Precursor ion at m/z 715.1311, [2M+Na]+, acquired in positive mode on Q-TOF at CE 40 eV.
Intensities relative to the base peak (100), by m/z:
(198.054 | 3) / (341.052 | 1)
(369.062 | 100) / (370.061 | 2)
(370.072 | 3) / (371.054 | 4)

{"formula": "C13H13F3N4O2S"}
